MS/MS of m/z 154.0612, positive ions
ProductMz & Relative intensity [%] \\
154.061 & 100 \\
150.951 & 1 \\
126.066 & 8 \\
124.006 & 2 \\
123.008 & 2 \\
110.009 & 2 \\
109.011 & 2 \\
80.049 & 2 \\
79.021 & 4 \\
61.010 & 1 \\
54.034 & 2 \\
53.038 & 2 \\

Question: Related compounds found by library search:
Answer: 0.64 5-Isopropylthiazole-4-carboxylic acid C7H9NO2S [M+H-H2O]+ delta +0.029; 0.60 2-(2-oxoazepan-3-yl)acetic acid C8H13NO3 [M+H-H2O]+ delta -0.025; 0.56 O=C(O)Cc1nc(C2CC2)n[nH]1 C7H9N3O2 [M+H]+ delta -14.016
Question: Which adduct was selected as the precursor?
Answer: [M+H-H2O]+
Question: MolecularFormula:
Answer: C6H9N3O3
Question: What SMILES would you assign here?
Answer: [N-]=[N+]=CC(=O)CCC(N)C(=O)O
Question: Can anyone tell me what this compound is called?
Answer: (2S)-2-amino-6-diazo-5-oxohexanoic acid
Question: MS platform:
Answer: Orbitrap ID-X
Question: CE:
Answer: NCE 20
